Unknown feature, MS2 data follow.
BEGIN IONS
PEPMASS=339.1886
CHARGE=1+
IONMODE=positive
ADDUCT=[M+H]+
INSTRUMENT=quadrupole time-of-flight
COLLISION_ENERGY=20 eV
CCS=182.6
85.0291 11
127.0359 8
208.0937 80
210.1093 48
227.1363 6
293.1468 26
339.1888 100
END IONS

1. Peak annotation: 293.1468 C16H19F2N2O+, 227.1363 C12H17F2N2+, 210.1093 C12H14F2N+, 208.0937 C12H12F2N+, 127.0359 C7H5F2+, 85.0291 C4H5O2+
2. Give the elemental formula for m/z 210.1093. C12H14F2N+
3. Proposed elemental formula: C18H24F2N2O2
4. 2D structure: C1CC(NC(=O)C2CC2OCC)CCN1Cc1ccc(F)c(F)c1
